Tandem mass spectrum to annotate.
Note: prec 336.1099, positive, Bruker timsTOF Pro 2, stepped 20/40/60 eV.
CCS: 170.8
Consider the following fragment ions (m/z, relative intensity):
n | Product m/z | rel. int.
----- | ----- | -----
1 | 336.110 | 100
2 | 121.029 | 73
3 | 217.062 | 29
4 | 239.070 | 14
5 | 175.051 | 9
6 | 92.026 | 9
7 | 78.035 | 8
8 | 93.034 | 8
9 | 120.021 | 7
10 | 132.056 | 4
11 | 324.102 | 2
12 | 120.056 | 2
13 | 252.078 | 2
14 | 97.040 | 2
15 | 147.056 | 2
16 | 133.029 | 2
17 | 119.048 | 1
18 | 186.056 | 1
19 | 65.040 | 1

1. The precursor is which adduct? [M+H]+
2. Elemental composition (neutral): C17H13N5O3
3. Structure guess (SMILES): Cc1nc(COc2ccccc2-c2nc(-c3ccccn3)no2)no1
